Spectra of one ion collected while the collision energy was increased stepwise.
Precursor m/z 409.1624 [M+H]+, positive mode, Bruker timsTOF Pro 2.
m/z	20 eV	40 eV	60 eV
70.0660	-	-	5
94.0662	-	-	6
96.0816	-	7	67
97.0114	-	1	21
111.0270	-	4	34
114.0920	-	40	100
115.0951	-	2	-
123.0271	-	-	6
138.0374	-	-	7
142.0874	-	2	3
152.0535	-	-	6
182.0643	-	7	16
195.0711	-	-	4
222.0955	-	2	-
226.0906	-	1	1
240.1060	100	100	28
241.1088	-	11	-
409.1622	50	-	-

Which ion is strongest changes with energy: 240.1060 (C12H18NO2S+) at the low end, 114.0920 (C6H12NO+) at the high end.
Which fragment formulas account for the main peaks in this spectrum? 240.1060 C12H18NO2S+; 182.0643 C9H12NOS+; 114.0920 C6H12NO+; 111.0270 C6H7S+; 97.0114 C5H5S+; 96.0816 C6H10N+
Formula: C20H28N2O3S2
SMILES: C1COC(c2ccsc2)CN1CC(O)CCN1CCOC(c2ccsc2)C1
